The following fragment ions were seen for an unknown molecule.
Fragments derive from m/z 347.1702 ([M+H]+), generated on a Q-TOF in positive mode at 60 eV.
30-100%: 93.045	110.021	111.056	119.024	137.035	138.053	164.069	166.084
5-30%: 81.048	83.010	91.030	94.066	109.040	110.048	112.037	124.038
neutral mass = 346.1617
precursor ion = C15H22F3N4O2+
formula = C15H21F3N4O2
smiles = CCOc1ncccc1NC(=O)NCC1CCN(CC(F)(F)F)C1
